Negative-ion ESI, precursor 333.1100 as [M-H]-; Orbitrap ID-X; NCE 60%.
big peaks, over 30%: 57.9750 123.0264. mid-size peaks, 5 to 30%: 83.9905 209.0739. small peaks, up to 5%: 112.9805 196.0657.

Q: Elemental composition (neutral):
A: C17H22N2OS2
Q: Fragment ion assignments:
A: 57.9750 CNS-
Q: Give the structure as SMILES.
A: O=C1C(CSCc2ccccc2)NC(=S)N1C1CCCCC1
